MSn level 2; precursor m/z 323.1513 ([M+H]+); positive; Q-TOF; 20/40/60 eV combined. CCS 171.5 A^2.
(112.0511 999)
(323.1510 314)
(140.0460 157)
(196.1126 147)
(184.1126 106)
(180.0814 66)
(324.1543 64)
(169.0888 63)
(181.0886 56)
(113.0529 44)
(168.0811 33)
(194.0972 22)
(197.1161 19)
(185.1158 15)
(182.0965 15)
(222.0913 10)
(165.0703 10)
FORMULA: C18H18N4O2
GROUPS: amide; benzene ring
SMILES: CN(C(=O)Cn1ncn(C)c1=O)c1ccccc1-c1ccccc1
